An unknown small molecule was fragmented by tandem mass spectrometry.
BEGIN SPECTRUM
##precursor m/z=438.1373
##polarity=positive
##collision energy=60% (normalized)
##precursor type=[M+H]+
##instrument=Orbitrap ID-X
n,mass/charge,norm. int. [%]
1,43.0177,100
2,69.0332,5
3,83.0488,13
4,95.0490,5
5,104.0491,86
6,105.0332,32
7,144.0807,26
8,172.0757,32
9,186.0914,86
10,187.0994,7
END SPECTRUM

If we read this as [M+H]+, the neutral should be 438.1373 - 1.0073 = 437.1300 Da.
110 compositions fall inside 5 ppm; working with C24H23NO5S (+0.8 ppm; RDBE 14).
Top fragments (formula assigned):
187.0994 C12H13NO+, loss of C12H11O4S
186.0914 C12H12NO+, loss of C12H12O4S
172.0757 C11H10NO+, loss of C13H14O4S
144.0807 C10H10N+, loss of C14H14O5S
95.0490 C6H7O+, loss of C18H17NO4S
69.0332 C4H5O+, loss of C20H19NO4S
43.0177 C2H3O+, loss of C22H21NO4S
The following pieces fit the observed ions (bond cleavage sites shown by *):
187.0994 *CCc1nc(-c2ccccc2)oc1C
186.0914 *CCc1nc(-c2ccccc2)oc1C
172.0757 *Cc1nc(-c2ccccc2)oc1C
Solution: Aleglitazar (C24H23NO5S), SMILES COC(Cc1ccc(OCCc2nc(-c3ccccc3)oc2C)c2ccsc12)C(=O)O.
